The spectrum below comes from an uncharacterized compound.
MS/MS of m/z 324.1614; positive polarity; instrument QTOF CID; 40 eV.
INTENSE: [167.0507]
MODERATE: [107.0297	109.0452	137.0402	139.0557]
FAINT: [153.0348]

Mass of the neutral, [M+H]+ basis: 324.1614 - 1.0073 = 323.1541 Da
29 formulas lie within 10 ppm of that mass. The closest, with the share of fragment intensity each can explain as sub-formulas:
C10H22FN7O2S +0.5 ppm, 72%
C17H22FNO4 +2.6 ppm, 100%
C20H21NO3 +6.1 ppm, 84%
C17H23ClFN3 -7.2 ppm, 100%
C8H21F4N7S +8.0 ppm, 69%
The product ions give C17H22FNO4 and C17H23ClFN3 the same support; formula: C17H22FNO4 (+2.6 ppm, RDBE 7).
The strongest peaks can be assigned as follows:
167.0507 C9H8FO2+, loss of C8H15NO2
153.0348 C8H6FO2+, loss of C9H17NO2
139.0557 C8H8FO+, loss of C9H15NO3
137.0402 C8H6FO+, loss of C9H17NO3
109.0452 C7H6F+, loss of C10H17NO4; fluorobenzyl
107.0297 C7H4F+, loss of C10H19NO4
Name: 3-{1-[4-fluoro-3-(methoxymethyl)benzoyl]piperidin-3-yl}propanoic acid; Formula: C17H22FNO4; SMILES: COCc1cc(C(=O)N2CCCC(CCC(=O)O)C2)ccc1F
No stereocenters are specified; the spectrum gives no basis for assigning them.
